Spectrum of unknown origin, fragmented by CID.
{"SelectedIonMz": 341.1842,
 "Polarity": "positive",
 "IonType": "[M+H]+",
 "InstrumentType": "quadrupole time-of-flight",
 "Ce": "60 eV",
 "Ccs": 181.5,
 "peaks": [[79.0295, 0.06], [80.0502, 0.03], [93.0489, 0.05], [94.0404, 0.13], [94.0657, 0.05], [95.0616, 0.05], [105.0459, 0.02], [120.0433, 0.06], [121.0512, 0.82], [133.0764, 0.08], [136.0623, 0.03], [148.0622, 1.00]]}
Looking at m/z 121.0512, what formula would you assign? C5H5N4+
Empirical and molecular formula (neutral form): C16H20N8O
rdbe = 11
Contained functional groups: lactam; pyrazole
Structural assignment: CN1C(=O)CCC(CNc2ccc3nncn3n2)C1c1cnn(C)c1
